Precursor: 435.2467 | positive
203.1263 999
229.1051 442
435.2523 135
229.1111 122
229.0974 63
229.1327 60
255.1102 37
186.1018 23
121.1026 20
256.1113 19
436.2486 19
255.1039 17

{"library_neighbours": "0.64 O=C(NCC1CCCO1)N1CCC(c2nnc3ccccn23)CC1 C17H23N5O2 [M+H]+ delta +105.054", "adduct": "[M+Na]+", "formula": "C22H32N6O2", "fragments": "255.1102 C13H16N2NaO2+, 229.1051 C10H14N4NaO+, 229.0974 C13H13N2O2+, 203.1263 C9H16N4Na+", "smiles": "CCN(CC)C(=O)C(NC(=O)NCCc1nnc2n1CCCCC2)c1ccccc1", "name": "N,N-diethyl-2-phenyl-2-{[(2-{5H,6H,7H,8H,9H-[1,2,4]triazolo[4,3-a]azepin-3-yl}ethyl)carbamoyl]amino}acetamide", "instrument": "Bruker timsTOF Pro 2", "collision_energy": "40 eV", "ccs": "208.2"}
